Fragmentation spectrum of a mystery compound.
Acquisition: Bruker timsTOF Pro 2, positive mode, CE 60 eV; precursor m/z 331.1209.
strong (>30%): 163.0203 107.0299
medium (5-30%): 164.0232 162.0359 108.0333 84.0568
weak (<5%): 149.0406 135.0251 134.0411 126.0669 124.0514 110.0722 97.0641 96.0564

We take [M+H]+, so the intact neutral weighs 331.1209 - 1.0073 = 330.1136 Da.
Against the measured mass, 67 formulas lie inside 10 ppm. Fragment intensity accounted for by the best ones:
C9H15FN10OS +0.4 ppm, 100%
C8H17ClF2N8O2 +1.6 ppm, 100%
C16H15FN4O3 +2.4 ppm, 100%
C14H20FN2O4P -2.6 ppm, 100%
Spectrum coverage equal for C16H15FN4O3 and C9H15FN10OS. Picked C16H15FN4O3, +2.4 ppm, RDBE 11.
Interpreting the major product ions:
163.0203 C9H4FO2+, loss of C7H12N4O
162.0359 C9H5FNO+, loss of C7H11N3O2
134.0411 C8H5FN+, loss of C8H11N3O3
107.0299 C7H4F+, loss of C9H12N4O3
84.0568 C3H6N3+, loss of C13H10FNO3
Parts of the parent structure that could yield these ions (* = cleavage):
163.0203 *C(=O)c1cc2cc(F)ccc2o1
84.0568 *c1nncn1C
So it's Cn1cnnc1C1CN(C(=O)c2cc3cc(F)ccc3o2)CCO1, which fits C16H15FN4O3.
